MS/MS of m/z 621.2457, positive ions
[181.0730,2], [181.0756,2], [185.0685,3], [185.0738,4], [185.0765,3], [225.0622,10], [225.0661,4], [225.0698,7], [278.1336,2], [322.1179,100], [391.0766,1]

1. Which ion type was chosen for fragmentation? [2M+Na]+
2. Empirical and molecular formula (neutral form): C16H17N3O3
3. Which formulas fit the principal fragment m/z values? 225.0661 C13H9N2O2+
4. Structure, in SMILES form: Cc1c(C(=O)N(CC(=O)O)C2CC2)cnn1-c1ccccc1
5. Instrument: Bruker timsTOF Pro 2
6. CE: 40 eV
7. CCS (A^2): 243.0
